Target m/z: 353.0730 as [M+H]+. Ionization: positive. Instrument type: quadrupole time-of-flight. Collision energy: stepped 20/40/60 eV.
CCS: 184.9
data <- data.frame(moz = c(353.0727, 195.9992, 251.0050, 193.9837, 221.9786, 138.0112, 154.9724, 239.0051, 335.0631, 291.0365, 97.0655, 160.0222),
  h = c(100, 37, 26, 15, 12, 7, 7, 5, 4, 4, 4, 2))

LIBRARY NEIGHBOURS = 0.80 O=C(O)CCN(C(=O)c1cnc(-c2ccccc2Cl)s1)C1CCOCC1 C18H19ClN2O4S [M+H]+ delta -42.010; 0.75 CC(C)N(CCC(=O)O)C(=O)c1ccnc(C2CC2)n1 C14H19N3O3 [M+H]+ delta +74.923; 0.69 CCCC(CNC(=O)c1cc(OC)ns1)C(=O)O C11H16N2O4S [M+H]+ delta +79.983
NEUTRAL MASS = 352.0648
FORMULA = C16H17ClN2O3S
FRAGMENTS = 335.0631 C16H16ClN2O2S+, 291.0365 C14H12ClN2OS+, 251.0050 C11H8ClN2OS+, 239.0051 C10H8ClN2OS+, 221.9786 C10H5ClNOS+, 195.9992 C9H7ClNS+, 193.9837 C9H5ClNS+, 97.0655 C6H9O+
NEUTRAL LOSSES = H2O (water) to 335.0631
RDBE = 9
SMILES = CC1OCCC1(O)CNC(=O)c1cnc(-c2ccccc2Cl)s1
